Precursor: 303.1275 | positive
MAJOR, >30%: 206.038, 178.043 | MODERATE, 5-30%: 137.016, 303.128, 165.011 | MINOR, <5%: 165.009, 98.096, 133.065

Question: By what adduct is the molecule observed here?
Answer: [M+H]+
Question: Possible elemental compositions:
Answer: C15H24ClO2P (-0.1 ppm), C15H18N4OS (+0.3 ppm), C12H16F2N4O3 (+3.9 ppm); 19 CHNOPSFCl formulas within 5 ppm
Question: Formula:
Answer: C15H18N4OS
Question: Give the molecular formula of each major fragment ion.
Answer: 206.038 C9H8N3OS+; 178.043 C8H8N3S+
Question: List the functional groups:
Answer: amide, piperidine, thiophene, pyrimidine
Question: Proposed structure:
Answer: Cc1nc(N)c2c(C)c(C(=O)N3CCCC4CC43)sc2n1
Question: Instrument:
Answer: Orbitrap ID-X
Question: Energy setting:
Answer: NCE 45
